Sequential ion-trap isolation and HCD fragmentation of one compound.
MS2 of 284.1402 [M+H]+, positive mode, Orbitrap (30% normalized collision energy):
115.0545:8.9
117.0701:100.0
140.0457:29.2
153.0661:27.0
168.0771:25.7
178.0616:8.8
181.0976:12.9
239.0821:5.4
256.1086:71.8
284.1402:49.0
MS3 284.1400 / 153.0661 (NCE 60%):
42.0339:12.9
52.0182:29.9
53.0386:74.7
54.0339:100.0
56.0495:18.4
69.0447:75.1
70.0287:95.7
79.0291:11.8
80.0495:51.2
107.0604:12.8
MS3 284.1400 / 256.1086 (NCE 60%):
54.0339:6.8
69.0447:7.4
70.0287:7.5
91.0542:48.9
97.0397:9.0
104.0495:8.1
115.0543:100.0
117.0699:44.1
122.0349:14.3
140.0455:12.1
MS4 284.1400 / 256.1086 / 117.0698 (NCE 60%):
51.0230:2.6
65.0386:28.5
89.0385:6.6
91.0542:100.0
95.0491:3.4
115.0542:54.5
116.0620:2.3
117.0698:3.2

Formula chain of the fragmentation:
C16H18N3O2+, minus C9H9N gives C7H9N2O2+
C16H18N3O2+, minus C2H4 gives C14H14N3O2+, minus C5H5N3O2 gives C9H9+
MolecularFormula: C16H17N3O2. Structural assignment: CCOC(=O)c1cnc(NC2(c3ccccc3)CC2)nc1.
